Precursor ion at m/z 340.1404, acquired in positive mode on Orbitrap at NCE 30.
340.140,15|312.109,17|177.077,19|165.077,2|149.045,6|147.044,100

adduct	[M+H]+
candidate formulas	C17H17N5O3 (0.0 ppm), C11H22ClF4N3O2 (-1.6 ppm), C12H26ClN5S2 (+3.9 ppm), C15H22N3O4P (-4.9 ppm); 24 CHNOPSFCl formulas within 5 ppm
formula	C17H17N5O3
fragments	312.109 C15H14N5O3+; 177.077 C8H9N4O+; 149.045 C6H5N4O+; 147.044 C9H7O2+
smiles	CCOc1nccn2c(CNC(=O)c3ccc(C(C)=O)cc3)nnc12
